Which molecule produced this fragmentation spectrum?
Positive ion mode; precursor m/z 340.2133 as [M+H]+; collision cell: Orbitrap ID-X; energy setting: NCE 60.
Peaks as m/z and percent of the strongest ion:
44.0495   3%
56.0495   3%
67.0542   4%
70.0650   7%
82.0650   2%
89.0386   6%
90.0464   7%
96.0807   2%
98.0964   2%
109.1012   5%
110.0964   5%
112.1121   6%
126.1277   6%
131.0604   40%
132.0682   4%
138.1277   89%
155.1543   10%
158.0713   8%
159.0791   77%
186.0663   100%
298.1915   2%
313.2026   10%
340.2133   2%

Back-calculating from [M+H]+, 340.2133 - 1.0073 yields a neutral mass of 339.2060 Da.
Candidates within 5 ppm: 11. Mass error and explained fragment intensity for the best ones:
C19H25N5O +0.3 ppm, 100%
C11H27ClFN9 -0.5 ppm, 67%
C16H26FN5O2 -3.0 ppm, 70%
C14H25F4N5 +4.2 ppm, 58%
C17H30N3O2P -4.5 ppm, 70%
The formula C19H25N5O best accounts for the observed fragments, at +0.3 ppm and RDBE 10.
Peak-by-peak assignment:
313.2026 C18H25N4O+, loss of hydrogen cyanide (CHN)
186.0663 C10H8N3O+, loss of C9H18N2
159.0791 C9H9N3+, loss of C10H17N2O
158.0713 C9H8N3+, loss of C10H18N2O
155.1543 C9H19N2+, loss of C10H7N3O
138.1277 C9H16N+, loss of C10H10N4O
126.1277 C8H16N+, loss of C11H10N4O
90.0464 C7H6+, loss of C12H20N5O
70.0650 C4H8N+, loss of C15H18N4O
The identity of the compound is C1CN(C(=O)Cc2ccc(-n3cnnc3)cc2)CCC12CCNCC2, formula C19H25N5O.
